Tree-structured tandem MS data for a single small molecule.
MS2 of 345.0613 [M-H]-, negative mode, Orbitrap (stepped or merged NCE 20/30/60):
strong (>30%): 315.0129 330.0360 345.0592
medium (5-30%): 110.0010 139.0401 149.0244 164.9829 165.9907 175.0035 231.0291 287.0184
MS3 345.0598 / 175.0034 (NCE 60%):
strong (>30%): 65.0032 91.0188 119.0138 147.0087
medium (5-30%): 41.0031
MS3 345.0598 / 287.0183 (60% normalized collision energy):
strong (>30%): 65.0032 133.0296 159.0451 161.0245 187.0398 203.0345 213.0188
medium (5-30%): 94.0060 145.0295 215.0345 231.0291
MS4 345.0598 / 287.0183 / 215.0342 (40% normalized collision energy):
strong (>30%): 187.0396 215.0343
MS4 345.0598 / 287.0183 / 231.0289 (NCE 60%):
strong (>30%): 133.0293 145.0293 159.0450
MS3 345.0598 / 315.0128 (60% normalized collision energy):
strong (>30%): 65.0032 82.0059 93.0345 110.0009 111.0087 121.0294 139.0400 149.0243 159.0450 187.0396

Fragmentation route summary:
C17H13O8-, minus C8H10O4 gives C9H3O4-
C17H13O8-, minus C3H6O gives C14H7O7-, minus C2O2 gives C12H7O5-
C17H13O8-, minus C2H6 gives C15H7O8-
- Elemental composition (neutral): C17H14O8
- Class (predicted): Phenylpropanoids and polyketides > Flavonoids > O-methylated flavonoids
- Compound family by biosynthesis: Shikimates and Phenylpropanoids / Flavonoids
- Name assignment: Axillarin
- Structure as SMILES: COc1c(O)cc2oc(-c3ccc(O)c(O)c3)c(OC)c(=O)c2c1O
